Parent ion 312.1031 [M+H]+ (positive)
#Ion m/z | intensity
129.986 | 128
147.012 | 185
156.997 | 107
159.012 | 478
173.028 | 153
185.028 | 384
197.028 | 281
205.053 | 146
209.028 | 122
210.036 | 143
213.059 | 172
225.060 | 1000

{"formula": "C13H15ClFN5O", "fragments": "225.060 C11H11ClFN2+, 185.028 C8H7ClFN2+, 159.012 C6H5ClFN2+", "rdbe": "8", "smiles": "OC1(Cn2ccnn2)CCCN(c2ncc(Cl)cc2F)C1", "instrument": "Bruker timsTOF Pro 2", "collision_energy": "40 eV"}
